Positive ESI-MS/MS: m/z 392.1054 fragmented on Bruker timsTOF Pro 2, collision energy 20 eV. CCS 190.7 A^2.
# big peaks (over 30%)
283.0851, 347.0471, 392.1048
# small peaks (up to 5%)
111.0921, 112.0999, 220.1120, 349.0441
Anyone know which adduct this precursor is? [M+H]+
Formula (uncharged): C15H22ClN3O5S
Any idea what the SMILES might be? CN(C)S(=O)(=O)N1CCN(CCOc2ccc(C(=O)O)cc2Cl)CC1
